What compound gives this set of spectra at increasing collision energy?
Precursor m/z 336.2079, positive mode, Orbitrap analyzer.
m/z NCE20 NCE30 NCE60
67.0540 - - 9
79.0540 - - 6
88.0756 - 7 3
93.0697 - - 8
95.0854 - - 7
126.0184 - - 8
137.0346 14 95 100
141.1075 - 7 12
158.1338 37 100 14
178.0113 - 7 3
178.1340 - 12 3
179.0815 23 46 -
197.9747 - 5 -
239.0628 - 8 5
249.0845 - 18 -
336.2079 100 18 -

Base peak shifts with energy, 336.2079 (C18H27FN3O2+) first, then 137.0346 (C6H5N2O2+) at the top of the ramp.
ADDUCT: [M+H]+
FRAGMENTS: 179.0815 C9H11N2O2+, 178.1340 C10H16N3+, 158.1338 C9H17FN+, 141.1075 C9H14F+, 137.0346 C6H5N2O2+
FORMULA: C18H26FN3O2
SMILES: C1C(CCF)CC2CCC1N2C(=O)Nc1ccncc1OC(C)C
